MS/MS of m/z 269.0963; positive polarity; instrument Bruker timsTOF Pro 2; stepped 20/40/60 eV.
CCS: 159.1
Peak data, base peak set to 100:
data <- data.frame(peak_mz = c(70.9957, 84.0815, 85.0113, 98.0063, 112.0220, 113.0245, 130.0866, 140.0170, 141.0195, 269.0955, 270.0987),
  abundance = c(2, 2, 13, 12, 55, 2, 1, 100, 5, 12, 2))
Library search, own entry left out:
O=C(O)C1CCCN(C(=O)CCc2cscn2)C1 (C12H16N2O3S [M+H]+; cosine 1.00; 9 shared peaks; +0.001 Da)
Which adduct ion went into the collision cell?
[M+H]+
neutral_monoisotopic_mass:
268.0882
Empirical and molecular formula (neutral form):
C12H16N2O3S
Fragmentation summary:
140.0170 C6H6NOS+, 112.0220 C5H6NS+, 98.0063 C4H4NS+
Putative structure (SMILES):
C(=O)(CCc1cscn1)N1CCC(C)(C(=O)O)C1
Title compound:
3-methyl-1-[3-(1,3-thiazol-4-yl)propanoyl]pyrrolidine-3-carboxylic acid
